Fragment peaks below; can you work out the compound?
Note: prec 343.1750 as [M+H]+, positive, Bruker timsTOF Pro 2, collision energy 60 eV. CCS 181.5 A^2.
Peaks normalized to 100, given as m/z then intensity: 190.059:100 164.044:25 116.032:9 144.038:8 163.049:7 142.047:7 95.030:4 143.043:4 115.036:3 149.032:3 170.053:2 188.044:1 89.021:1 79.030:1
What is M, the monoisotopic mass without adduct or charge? 342.1667. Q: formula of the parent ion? C16H22F3N4O+. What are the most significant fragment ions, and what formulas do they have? 190.059 C7H7F3N3+; 164.044 C5H5F3N3+. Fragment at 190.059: C7H7F3N3+. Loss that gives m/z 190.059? C9H15NO. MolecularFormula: C16H21F3N4O. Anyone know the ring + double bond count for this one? 7. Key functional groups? lactam, aniline nitrogen, piperazine, trifluoromethyl. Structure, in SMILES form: O=C1NCCN(c2ccc(C(F)(F)F)nn2)C1CC1CCCCC1.
